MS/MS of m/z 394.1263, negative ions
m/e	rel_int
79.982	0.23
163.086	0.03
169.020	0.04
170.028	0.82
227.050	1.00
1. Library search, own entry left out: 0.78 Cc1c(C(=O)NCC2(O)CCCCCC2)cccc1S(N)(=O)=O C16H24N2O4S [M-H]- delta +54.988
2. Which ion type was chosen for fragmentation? [M-H]-
3. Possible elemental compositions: C18H25N3O3S2 (-0.4 ppm), C20H20F3NO4 (-2.2 ppm), C26H18FNO2 (+3.6 ppm), C14H26F4NO3PS (+7.2 ppm); 132 CHNOPSFCl formulas within 10 ppm
4. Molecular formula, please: C18H25N3O3S2
5. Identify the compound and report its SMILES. C(=O)(c1cc(S(N)(=O)=O)ccc1C)N(C)C(C)c1sc(C(C)C)nc1C
6. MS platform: Bruker timsTOF Pro 2
7. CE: 40 eV
8. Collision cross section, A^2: 200.9
